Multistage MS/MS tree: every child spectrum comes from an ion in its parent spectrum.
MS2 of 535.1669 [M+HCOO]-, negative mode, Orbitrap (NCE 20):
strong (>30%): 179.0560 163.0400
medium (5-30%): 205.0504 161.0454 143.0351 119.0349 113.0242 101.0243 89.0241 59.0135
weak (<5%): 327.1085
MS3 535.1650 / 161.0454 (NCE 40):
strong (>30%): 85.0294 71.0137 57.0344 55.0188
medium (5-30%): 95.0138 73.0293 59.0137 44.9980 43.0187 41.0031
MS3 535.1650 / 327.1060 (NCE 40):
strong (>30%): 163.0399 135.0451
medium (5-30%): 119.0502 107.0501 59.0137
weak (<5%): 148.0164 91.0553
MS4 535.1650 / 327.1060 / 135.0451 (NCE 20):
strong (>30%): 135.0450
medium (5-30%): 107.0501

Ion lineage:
C22H31O15-, minus C16H22O10 gives C6H9O5-
C22H31O15-, minus C7H12O7 gives C15H19O8-, minus C7H12O6 gives C8H7O2-
1. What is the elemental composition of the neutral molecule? C21H30O13
2. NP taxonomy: Terpenoids / Monoterpenoids / Iridoids monoterpenoids
3. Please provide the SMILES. CC1=CC(=O)C2(OC3OC(C)C(O)C(O)C3O)C=COC(OC3OC(CO)C(O)C(O)C3O)C12
4. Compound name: Teucardoside
